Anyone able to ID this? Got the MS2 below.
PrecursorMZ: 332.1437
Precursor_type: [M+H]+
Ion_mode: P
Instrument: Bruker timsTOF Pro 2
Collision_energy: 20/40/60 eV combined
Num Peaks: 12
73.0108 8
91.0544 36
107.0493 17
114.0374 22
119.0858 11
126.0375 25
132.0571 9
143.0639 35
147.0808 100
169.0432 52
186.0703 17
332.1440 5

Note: [M+H]+ assumed; M = 332.1437 - 1.0073 = 331.1364 Da.
formula_candidates=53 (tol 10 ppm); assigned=C17H21N3O2S; error=+2.9 ppm; rdbe=9
Product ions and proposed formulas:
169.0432 C7H9N2OS+, loss of C10H13NO
147.0808 C10H11O+, loss of C7H11N3OS
143.0639 C6H11N2S+, loss of C11H11NO2
126.0375 C6H8NS+, loss of C11H14N2O2
91.0544 C7H7+, loss of C10H15N3O2S; benzyl/tropylium
Observed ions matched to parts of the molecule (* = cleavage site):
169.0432 *C(=O)NCCc1ncc(C)s1
147.0808 *C1CCCOc2ccccc21
143.0639 *NCCc1ncc(C)s1
126.0375 *CCc1ncc(C)s1
Verdict: Cc1cnc(CCNC(=O)NC2CCCOc3ccccc32)s1 (formula C17H21N3O2S).
